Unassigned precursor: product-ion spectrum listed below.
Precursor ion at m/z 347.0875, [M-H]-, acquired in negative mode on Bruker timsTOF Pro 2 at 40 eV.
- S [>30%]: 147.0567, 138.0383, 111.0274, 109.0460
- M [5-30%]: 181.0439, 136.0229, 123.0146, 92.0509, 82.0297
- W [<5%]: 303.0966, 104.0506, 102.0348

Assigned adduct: [M-H]-. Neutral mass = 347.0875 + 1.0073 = 348.0948 Da.
Elemental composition C17H17FN2O3S (+1.1 ppm, RDBE 10), picked from 109 formulas within 10 ppm.
Explained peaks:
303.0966 C16H16FN2OS-, loss of carbon dioxide (CO2)
181.0439 C8H9N2OS-, loss of C9H7FO2
138.0383 C7H8NS-, loss of C10H8FNO3
136.0229 C7H6NS-, loss of C10H10FNO3
123.0146 C6H5NS-, loss of C11H11FNO3
109.0460 C7H6F-, loss of C10H10N2O3S
82.0297 C4H4NO-, loss of C13H12FNO2S
Bond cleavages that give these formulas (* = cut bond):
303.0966 *C1CCC(=O)N(CCc2cccc(F)c2)C1c1cscn1
181.0439 *C1CCC(=O)N(*)C1c1cscn1
109.0460 *Cc1cccc(F)c1
Verdict: O=C(O)C1CCC(=O)N(CCc2cccc(F)c2)C1c1cscn1 (formula C17H17FN2O3S).
A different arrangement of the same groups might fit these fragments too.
